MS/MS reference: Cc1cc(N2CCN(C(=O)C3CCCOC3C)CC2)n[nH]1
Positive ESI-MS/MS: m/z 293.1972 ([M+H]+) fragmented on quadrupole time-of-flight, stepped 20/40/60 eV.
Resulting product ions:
**Major (above 30% of base peak)** 167.130 / 293.198
**Moderate (5-30%)** 99.081 / 124.087 / 193.109
**Minor (below 5%)** 165.114
